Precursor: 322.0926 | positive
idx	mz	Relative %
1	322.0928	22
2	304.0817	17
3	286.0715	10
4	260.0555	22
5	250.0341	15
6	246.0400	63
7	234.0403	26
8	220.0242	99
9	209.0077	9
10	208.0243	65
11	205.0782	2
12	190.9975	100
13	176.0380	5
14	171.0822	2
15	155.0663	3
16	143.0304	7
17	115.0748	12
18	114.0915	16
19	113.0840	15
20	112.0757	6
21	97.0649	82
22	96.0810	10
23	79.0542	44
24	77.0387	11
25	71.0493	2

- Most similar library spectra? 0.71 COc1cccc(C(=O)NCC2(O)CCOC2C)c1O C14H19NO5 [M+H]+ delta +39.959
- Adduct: [M+H]+
- What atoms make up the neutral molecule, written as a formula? C13H17F2NO4S
- Name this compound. 2,6-difluoro-N-{[(2R,5S)-5-(hydroxymethyl)oxolan-2-yl]methyl}-4-methylbenzene-1-sulfonamide
- Report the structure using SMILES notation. Cc1cc(F)c(S(=O)(=O)NCC2CCC(CO)O2)c(F)c1
- Instrument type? Bruker timsTOF Pro 2
- Energy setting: 20 eV
- CCS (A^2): 174.6
